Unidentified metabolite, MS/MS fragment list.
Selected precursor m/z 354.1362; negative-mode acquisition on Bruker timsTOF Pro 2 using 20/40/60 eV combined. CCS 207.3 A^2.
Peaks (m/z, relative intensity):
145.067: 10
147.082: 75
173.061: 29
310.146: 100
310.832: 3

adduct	[M-H]-
neutral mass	355.1420
formula	C20H21NO5
groups	carboxylic acid; amide; methoxy; benzene ring
smiles	COc1cc(CNC(=O)CC2CCOc3ccccc32)ccc1C(=O)O
name	4-{[2-(3,4-dihydro-2H-1-benzopyran-4-yl)acetamido]methyl}-2-methoxybenzoic acid
